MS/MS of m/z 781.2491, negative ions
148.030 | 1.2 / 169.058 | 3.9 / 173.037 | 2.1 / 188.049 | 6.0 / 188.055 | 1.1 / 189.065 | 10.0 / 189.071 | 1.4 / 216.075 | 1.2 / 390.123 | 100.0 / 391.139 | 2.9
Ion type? [2M-H]-
Give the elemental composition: C15H20F3N5O2S
Which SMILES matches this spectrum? CC(C)n1cnc(S(=O)(=O)NCC2CCc3nc(C(F)(F)F)cn3C2)c1
Instrument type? Bruker timsTOF Pro 2
Collision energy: 60 eV
CCS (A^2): 264.2
